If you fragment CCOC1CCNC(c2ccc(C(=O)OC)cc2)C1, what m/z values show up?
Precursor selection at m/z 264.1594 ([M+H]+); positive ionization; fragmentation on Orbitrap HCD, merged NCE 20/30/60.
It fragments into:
major at m/z 45.0334 58.0650 73.0646 175.0753 189.0909 218.1174 264.1592.
moderate at m/z 55.0540 91.0539 105.0695 117.0696 121.0643 128.0617 129.0696 130.0773 145.1011 149.0594 157.0644 161.0596 221.1171.
